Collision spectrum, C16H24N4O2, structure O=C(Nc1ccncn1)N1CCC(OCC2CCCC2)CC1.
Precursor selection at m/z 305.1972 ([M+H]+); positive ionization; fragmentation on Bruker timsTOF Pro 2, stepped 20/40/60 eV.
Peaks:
LARGE (above 30% of base peak): 305.198 [C16H25N4O2+] / 184.170 [C11H22NO+] / 122.035 [C5H4N3O+] / 84.081 [C5H10N+]. MEDIUM (5-30%): 128.071 [C6H10NO2+] / 97.040 [C4H5N2O+] / 83.086 [C6H11+]. SMALL (below 5%): 95.024.
CCS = 186.6
